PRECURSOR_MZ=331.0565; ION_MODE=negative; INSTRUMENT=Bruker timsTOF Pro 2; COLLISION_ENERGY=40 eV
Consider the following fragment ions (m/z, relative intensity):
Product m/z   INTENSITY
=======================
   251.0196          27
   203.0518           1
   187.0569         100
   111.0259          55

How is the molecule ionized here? [M-H]-. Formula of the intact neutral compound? C16H13FN2O3S. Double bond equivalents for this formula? 11. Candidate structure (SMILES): N#CC1(NS(=O)(=O)c2ccc(Oc3cccc(F)c3)cc2)CC1.
